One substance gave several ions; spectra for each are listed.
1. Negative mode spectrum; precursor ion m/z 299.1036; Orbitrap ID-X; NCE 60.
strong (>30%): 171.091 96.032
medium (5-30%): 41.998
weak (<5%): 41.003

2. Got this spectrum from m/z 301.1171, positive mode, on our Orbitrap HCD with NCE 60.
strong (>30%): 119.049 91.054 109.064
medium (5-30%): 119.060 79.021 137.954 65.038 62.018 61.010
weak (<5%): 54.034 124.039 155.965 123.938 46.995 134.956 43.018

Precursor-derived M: 300.1109 from 299.1036 as [M-H]-, 300.1098 from 301.1171 as [M+H]+.
Question: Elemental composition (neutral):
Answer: C16H16N2O4
Question: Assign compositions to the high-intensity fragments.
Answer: from the [M+H]+ precursor, 124.039 C6H6NO2+, 119.060 C7H7N2+, 119.049 C8H7O+, 91.054 C7H7+, 65.038 C5H5+
Question: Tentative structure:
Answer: CC(=NNC(=O)c1cccc(C)c1)c1c(O)cc(C)oc1=O
Question: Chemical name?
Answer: N'-[(1E)-1-(4-hydroxy-6-methyl-2-oxo-2H-pyran-3-yl)ethylidene]-3-methylbenzohydrazide
